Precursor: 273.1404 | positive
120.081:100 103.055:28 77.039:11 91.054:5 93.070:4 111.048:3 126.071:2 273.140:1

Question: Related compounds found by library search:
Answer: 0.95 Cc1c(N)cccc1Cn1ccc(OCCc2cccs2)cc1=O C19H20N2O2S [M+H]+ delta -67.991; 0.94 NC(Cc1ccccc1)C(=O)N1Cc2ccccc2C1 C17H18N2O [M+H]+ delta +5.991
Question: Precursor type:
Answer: [M+H]+
Question: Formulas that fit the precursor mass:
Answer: C16H17FN2O (+2.3 ppm), C15H22ClFO (-4.4 ppm), C12H23ClF2O2 (-8.6 ppm); 18 CHNOPSFCl formulas within 10 ppm
Question: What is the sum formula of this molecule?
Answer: C16H17FN2O
Question: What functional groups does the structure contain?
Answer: amide; primary amine; benzene ring; aryl fluoride
Question: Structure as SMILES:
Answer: CN(C(=O)C(N)Cc1ccccc1)c1ccc(F)cc1
Question: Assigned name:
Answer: 2-amino-N-(4-fluorophenyl)-N-methyl-3-phenylpropanamide
Question: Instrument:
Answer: Bruker timsTOF Pro 2
Question: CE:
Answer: stepped 20/40/60 eV
Question: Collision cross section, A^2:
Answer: 163.8
